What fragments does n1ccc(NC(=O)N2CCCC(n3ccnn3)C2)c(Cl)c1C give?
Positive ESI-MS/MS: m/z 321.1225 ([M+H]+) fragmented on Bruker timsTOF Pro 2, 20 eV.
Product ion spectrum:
strong (>30%): 153.114 [C7H13N4+] 169.017 [C7H6ClN2O+]
medium (5-30%): 84.082 [C5H10N+]
weak (<5%): 321.123 [C14H18ClN6O+]
Collision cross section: 169.5
